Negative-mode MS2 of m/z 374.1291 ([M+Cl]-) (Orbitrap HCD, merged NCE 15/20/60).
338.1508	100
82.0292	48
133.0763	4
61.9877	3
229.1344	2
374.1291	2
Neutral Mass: 339.1583
Formula: C19H21N3O3
Fragments: 338.1508 C19H20N3O3-, 82.0292 C4H4NO-
Rdbe: 11
Groups: amide, benzene ring
Smiles: Cc1oncc1C(=O)Nc1ccc2c(c1)N(C(=O)C1CCCC1)CC2
